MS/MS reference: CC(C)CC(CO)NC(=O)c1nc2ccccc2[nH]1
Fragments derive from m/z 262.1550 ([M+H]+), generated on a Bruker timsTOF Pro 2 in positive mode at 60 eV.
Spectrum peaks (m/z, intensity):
mz_array = np.array([65.0394, 90.0345, 92.0501, 117.0455, 119.0612, 144.0563, 145.0402])
intensity_array = np.array([6, 100, 31, 61, 48, 6, 38])
CCS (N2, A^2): 162.2
